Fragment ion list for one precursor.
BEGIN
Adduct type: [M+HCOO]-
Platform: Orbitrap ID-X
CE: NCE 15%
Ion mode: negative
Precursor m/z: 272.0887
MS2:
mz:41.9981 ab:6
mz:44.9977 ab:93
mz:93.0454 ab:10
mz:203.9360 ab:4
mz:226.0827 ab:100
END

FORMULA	C9H13N3O4
SMILES	Nc1ccn(C2CC(O)C(CO)O2)c(=O)n1
